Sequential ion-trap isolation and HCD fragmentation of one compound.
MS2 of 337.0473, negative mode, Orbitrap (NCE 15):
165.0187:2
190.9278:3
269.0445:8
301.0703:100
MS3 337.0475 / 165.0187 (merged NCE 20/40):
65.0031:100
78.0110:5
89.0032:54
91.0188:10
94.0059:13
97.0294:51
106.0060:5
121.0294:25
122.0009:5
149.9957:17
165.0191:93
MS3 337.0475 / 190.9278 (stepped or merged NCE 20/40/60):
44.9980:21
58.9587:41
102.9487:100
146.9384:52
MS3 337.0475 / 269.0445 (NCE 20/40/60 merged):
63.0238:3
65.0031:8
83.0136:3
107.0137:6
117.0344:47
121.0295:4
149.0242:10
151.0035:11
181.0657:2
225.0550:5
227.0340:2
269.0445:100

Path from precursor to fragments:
C16H14ClO6-, minus C8H9ClO2 gives C8H5O4-
C16H14ClO6-, minus CH5ClO gives C15H9O5-
Precursor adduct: [M+Cl]-
Chemical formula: C16H14O6
Name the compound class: O-methylated flavonoids
Natural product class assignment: Shikimates and Phenylpropanoids / Flavonoids
Give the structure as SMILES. COc1cc(O)c2c(c1)OC(c1cc(O)cc(O)c1)CC2=O
What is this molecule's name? Blumeatin
What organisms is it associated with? Vitex agnus-castus, Dodonaea viscosa
